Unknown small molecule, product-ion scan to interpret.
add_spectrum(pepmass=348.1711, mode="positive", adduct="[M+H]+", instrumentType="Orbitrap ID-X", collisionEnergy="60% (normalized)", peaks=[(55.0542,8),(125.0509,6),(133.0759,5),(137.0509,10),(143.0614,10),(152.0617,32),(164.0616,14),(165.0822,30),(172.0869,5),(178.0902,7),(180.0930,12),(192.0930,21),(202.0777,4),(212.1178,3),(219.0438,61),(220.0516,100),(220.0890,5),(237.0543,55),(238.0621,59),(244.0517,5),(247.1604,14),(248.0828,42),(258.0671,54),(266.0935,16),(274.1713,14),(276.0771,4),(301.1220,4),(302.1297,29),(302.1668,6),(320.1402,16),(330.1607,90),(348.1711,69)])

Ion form [M+H]+; neutral M computed as 348.1711 - 1.0073 = 347.1638.
Entry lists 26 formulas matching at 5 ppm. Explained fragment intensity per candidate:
C13H23ClFN7O +0.5 ppm, 64%
C21H21N3O2 +1.3 ppm, 68%
C18H22FN3O3 -2.0 ppm, 76%
C9H24F2N7O3P -2.3 ppm, 67%
m/z 178.0902: C10H11FN2+ (C18H22FN3O3); unassigned (C21H21N3O2).
The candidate C18H22FN3O3 wins on explained fragment intensity; error -2.0 ppm, RDBE 9.
Formulas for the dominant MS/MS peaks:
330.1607 C18H21FN3O2+, loss of water (H2O)
302.1297 C16H17FN3O2+, loss of C2H6O
258.0671 C13H9FN3O2+, loss of C5H14O
248.0828 C12H11FN3O2+, loss of C6H12O
238.0621 C10H9FN3O3+, loss of C8H14
220.0516 C10H7FN3O2+, loss of C8H16O
192.0930 C10H11FN3+, loss of C8H12O3
Compound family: Quinolines and derivatives / Quinoline carboxylic acids
Note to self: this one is c12cc(NC3CCCCC3)c(F)c(N)c1c(=O)c(C(=O)O)cn2CC, C18H22FN3O3.
